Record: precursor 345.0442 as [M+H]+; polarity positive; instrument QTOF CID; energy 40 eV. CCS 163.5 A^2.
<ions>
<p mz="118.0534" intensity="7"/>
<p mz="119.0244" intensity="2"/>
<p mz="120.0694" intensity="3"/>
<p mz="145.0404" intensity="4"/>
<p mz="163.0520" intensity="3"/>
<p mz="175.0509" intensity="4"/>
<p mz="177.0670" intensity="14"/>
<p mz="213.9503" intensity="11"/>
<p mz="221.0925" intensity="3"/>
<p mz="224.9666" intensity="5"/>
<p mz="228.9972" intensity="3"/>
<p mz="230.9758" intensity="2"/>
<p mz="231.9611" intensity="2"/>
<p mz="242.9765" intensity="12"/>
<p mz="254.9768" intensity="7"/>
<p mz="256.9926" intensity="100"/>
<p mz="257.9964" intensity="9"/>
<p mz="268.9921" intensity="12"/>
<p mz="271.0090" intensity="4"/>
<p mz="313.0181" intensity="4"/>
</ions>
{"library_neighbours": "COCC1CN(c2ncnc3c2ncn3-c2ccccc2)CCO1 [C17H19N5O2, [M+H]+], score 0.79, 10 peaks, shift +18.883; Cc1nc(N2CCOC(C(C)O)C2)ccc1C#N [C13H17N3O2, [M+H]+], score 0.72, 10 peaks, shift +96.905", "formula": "C13H17BrN2O4", "precursor_ion": "C13H18BrN2O4+", "smiles": "COCC1CN(c2nccc(C(=O)OC)c2Br)CCO1"}
